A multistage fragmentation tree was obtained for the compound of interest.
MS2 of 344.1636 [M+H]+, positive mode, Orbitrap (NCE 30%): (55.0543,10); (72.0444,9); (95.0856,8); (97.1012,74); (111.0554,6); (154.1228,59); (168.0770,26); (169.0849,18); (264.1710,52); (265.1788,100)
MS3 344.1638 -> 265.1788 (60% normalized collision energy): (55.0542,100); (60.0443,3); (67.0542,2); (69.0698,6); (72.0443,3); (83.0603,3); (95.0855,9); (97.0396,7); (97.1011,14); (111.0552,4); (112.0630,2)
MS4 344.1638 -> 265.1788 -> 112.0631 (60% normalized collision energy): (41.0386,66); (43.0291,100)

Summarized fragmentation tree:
C15H26N3O4S+ -(CH3O2S)-> C14H23N3O2+ -(C9H15NO)-> C5H8N2O+
Best-fit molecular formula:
C15H25N3O4S
Annotated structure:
CN(CC1CCCCC1)C(=O)c1nnc(C(C)(C)S(C)(=O)=O)o1
Compound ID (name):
N-(cyclohexylmethyl)-5-(2-methanesulfonylpropan-2-yl)-N-methyl-1,3,4-oxadiazole-2-carboxamide
